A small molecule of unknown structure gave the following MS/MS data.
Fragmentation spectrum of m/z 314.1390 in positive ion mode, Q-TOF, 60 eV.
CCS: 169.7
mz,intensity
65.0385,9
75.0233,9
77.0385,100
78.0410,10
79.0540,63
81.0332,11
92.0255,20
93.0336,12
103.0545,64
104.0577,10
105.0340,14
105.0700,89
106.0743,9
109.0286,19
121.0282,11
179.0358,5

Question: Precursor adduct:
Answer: [M+H]+
Question: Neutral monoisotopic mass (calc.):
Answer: 313.1314
Question: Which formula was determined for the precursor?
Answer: C18H20NO4+
Question: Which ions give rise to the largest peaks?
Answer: 105.0700 C8H9+, 103.0545 C8H7+, 77.0385 C6H5+
Question: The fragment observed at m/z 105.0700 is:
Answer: C8H9+
Question: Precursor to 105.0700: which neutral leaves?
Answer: C10H11NO4
Question: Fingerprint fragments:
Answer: 105.0340 = benzoyl, 77.0385 = phenyl
Question: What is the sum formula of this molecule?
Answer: C18H19NO4
Question: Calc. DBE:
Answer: 10
Question: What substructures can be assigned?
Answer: carboxylic acid, amide, benzene ring
Question: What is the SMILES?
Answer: C(=O)(c1cccc(OCC(=O)O)c1)N(C)CCc1ccccc1
Question: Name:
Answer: 2-{3-[methyl(2-phenylethyl)carbamoyl]phenoxy}acetic acid
